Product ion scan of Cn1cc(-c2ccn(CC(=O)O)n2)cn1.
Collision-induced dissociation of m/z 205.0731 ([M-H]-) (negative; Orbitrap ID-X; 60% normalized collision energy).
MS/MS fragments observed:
Major [>30%]: 89.014; 117.033. Moderate [5-30%]: 67.030; 81.045; 90.009; 90.022; 95.025; 105.045; 116.025; 118.040; 132.056; 143.036.
